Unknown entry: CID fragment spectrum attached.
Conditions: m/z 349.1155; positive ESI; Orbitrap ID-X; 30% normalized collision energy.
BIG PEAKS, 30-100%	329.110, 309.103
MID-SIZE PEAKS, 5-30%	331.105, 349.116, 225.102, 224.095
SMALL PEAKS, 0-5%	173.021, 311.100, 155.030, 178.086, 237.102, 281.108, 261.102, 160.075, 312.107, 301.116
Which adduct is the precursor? [M+H]+. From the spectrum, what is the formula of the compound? C18H15F3N2O2. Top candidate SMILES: O=C(Nc1cccc(N2CCCC2=O)c1)c1ccc(C(F)(F)F)cc1.
